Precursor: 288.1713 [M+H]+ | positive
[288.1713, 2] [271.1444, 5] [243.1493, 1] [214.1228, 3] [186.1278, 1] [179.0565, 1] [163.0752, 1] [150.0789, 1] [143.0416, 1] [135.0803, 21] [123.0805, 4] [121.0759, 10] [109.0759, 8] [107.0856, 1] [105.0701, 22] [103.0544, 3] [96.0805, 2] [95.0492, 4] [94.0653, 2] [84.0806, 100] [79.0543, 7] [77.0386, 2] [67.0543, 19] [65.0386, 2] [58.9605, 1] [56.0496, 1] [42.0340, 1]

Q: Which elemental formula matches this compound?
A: C16H21N3O2
Q: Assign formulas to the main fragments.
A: 135.0803 C9H11O+; 121.0759 C7H9N2+; 105.0701 C8H9+; 84.0806 C5H10N+; 67.0543 C5H7+
Q: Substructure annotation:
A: primary amine; benzene ring
Q: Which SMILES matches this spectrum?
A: Cc1ccc(C)c(OCc2nc(C3(N)CCCC3)no2)c1
Q: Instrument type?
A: Orbitrap ID-X, MSn scans merged into one pseudo-MS2
Q: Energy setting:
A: merged NCE 15/20/30/40/60
